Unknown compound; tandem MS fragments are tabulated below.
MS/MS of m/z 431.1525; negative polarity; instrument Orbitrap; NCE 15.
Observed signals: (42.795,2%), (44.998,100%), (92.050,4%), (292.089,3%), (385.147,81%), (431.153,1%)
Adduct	[M+HCOO]-
Formula	C23H19FN4O
Smiles	c1cc(F)ccc1-c1nn(-c2ccccc2)cc1CNC(=O)Cc1cccnc1
